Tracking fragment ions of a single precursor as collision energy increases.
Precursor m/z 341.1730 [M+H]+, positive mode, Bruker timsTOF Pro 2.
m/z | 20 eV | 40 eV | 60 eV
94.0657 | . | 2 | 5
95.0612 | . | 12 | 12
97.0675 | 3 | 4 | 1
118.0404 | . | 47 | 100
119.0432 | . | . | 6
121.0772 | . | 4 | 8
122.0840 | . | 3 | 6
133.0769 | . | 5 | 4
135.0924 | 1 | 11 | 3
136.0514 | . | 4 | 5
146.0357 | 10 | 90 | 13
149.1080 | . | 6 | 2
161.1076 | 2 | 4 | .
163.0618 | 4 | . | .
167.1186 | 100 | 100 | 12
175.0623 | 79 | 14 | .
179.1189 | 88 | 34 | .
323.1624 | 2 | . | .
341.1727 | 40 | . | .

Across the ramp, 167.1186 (C9H15N2O+) is the base peak at the low end and 118.0404 (C6H4N3+) at the high end.
What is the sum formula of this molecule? C17H20N6O2. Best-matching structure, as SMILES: Cn1nccc1C1OCCCC1CNC(=O)c1ccc2nc[nH]c2n1.
